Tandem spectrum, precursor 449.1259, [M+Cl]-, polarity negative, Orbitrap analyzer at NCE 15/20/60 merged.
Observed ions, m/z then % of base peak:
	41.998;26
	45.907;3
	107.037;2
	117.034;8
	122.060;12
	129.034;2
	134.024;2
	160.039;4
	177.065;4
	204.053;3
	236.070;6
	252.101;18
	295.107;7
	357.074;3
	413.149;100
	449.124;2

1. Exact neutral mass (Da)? 414.1580
2. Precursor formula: C25H22ClN2O4-
3. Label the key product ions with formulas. 413.149 C25H21N2O4-; 295.107 C17H15N2O3-; 122.060 C7H8NO-; 117.034 C8H5O-; 41.998 CNO-
4. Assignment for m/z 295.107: C17H15N2O3-
5. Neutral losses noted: ClH (hydrogen chloride) to 413.149
6. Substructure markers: 41.998 = cyanate
7. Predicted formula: C25H22N2O4
8. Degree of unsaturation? 16
9. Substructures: amide, methoxy, benzene ring, furan
10. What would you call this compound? EiM08-08779
11. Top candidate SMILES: c1cccc(CC(NC(=O)c2cc3ccccc3o2)C(=O)Nc2cccc(OC)c2)c1
